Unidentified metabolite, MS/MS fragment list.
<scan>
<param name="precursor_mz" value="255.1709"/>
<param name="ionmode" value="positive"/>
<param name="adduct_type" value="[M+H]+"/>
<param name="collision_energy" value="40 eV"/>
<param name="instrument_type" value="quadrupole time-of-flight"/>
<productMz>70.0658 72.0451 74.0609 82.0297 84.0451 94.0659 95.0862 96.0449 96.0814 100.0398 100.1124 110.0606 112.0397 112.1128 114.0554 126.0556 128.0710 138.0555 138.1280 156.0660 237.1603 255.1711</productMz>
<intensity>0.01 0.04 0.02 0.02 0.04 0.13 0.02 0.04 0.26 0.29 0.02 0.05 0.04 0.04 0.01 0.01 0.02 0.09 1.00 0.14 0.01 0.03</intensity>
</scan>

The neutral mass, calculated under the [M+H]+ assumption, is 255.1709 - 1.0073 = 254.1636 Da.
Entry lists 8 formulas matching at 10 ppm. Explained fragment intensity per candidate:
C13H22N2O3 +2.3 ppm, 98%
C8H23ClN6O +5.7 ppm, 11%
C11H19FN6 -7.5 ppm, 64%
No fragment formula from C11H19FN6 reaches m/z 100.0398, yet C13H22N2O3 explains it as C4H6NO2+.
Highest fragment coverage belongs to C13H22N2O3, which deviates by +2.3 ppm and has RDBE 4.
Explained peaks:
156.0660 C7H10NO3+, loss of C6H13N
138.1280 C9H16N+, loss of C4H7NO3
138.0555 C7H8NO2+, loss of C6H15NO
110.0606 C6H8NO+, loss of C7H15NO2
100.0398 C4H6NO2+, loss of C9H17NO
96.0814 C6H10N+, loss of C7H13NO3
94.0659 C6H8N+, loss of C7H15NO3
Observed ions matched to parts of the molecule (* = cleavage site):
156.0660 *CC(O)CN1C(=O)CCC1=O
138.1280 *CC(*)CN1CCC(C)CC1
138.0555 *CC(*)CN1C(=O)CCC1=O
100.0398 *N1C(=O)CCC1=O
These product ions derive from C(C(O)CN1C(=O)CCC1=O)N1CCC(C)CC1, molecular formula C13H22N2O3.
